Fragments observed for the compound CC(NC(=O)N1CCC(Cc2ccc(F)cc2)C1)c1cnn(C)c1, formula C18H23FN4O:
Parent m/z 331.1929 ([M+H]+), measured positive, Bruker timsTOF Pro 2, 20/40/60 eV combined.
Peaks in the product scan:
'70.0289','39' [C3H4NO+]
'82.0652','38' [C5H8N+]
'83.0605','149' [C4H7N2+]
'109.0454','323' [C7H6F+]
'109.0765','1000' [C6H9N2+]
'135.0611','109' [C9H8F+]
'152.0824','174' [C7H10N3O+]
'161.0771','42' [C11H10F+]
'163.0927','196' [C11H12F+]
'180.1186','58' [C11H15FN+]
'206.0983','443' [C12H13FNO+]
'223.1244','157' [C12H16FN2O+]
'249.1404','255' [C14H18FN2O+]
'331.1926','272' [C18H24FN4O+]
